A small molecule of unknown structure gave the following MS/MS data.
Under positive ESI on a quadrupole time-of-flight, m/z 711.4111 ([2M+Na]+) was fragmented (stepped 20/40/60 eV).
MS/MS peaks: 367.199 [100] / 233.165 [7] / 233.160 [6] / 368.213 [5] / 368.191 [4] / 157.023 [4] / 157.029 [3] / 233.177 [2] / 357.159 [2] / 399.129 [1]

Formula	C20H28N2O3
Name	N-[1-(2-hydroxy-5-methylbenzoyl)piperidin-4-yl]cyclohexanecarboxamide
Smiles	Cc1ccc(O)c(C(=O)N2CCC(NC(=O)C3CCCCC3)CC2)c1
